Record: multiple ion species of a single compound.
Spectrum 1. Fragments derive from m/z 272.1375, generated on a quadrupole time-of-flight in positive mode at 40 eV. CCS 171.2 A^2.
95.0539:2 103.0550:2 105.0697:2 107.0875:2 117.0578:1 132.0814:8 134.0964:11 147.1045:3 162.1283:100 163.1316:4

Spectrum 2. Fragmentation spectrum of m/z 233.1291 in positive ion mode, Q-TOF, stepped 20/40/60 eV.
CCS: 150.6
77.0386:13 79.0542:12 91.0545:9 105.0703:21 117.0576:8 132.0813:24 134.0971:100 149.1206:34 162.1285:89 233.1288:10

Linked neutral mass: 249.1483 from 272.1375 as [M+Na]+, 249.1484 from 233.1291 as [M+H-NH3]+
Formula: C13H19N3O2
Fragments: from the [M+Na]+ precursor, 162.1283 C11H16N+, 147.1045 C10H13N+, 134.0964 C9H12N+, 132.0814 C9H10N+
Smiles: CCN(CC(=O)NC(N)=O)c1ccc(C)cc1C
